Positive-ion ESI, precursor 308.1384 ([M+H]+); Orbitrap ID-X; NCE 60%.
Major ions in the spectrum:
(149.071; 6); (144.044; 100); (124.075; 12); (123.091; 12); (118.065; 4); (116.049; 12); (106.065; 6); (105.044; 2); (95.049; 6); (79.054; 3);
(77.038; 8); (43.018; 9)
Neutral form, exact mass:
307.1321
What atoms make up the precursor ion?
C18H18N3O2+
Fragmentation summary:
144.044 C9H6NO+, 123.091 C7H11N2+, 116.049 C8H6N+, 106.065 C7H8N+, 77.038 C6H5+
What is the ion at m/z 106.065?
C7H8N+
What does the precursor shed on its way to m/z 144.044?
C9H12N2O
Informative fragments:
77.038 = phenyl
So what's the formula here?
C18H17N3O2
How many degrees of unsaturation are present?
12
Moieties:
amide, benzene ring, pyridine
Structure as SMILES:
Cc1cc(C)nc(NC(=O)c2c(-c3ccccc3)noc2C)c1
